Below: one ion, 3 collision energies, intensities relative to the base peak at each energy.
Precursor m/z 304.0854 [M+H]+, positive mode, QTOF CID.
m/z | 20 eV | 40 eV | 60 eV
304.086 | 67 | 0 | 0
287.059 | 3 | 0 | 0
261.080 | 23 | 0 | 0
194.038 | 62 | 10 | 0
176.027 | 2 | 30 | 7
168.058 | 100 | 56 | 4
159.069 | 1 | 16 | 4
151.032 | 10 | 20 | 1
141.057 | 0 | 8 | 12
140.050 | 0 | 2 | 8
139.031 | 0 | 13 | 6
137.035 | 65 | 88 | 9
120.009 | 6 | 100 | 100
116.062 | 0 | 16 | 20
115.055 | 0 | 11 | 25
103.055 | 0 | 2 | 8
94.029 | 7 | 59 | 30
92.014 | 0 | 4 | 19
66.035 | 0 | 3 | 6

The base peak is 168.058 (C9H11ClN+) when the collision energy is low and 120.009 (C6H2NO2+) when it is high.
Identify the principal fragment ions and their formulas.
261.080 C14H14ClN2O+, 194.038 C10H9ClNO+, 176.027 C10H7ClN+, 168.058 C9H11ClN+, 151.032 C9H8Cl+, 141.057 C10H7N+, 137.035 C6H5N2O2+, 120.009 C6H2NO2+
MolecularFormula:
C15H14ClN3O2
Proposed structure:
NC(=O)c1c[nH]c(C(=O)N2CCc3c(Cl)cccc3C2)c1
